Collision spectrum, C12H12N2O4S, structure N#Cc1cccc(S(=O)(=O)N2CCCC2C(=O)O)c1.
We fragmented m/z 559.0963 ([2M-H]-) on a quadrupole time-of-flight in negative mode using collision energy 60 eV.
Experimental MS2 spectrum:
30-100%: m/z 102.035, 165.997
5-30%: m/z 102.037, 166.996
